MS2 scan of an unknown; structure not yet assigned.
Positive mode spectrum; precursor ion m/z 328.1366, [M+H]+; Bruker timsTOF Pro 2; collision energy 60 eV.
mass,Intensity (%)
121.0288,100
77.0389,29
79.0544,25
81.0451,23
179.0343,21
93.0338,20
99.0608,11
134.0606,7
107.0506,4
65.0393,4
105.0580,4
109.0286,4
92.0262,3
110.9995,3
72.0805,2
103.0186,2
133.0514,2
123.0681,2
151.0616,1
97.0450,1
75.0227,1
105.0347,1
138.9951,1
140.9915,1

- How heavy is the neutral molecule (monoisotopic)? 327.1282
- The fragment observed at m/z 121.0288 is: C7H5O2+
- Do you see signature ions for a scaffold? 77.0389 = phenyl
- Neutral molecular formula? C16H19F2NO4
- Structure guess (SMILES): O=C(c1ccc(OCC(=O)O)cc1)N(C)C1CCC(F)(F)CC1
- Substance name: 2-{4-[(4,4-difluorocyclohexyl)(methyl)carbamoyl]phenoxy}acetic acid
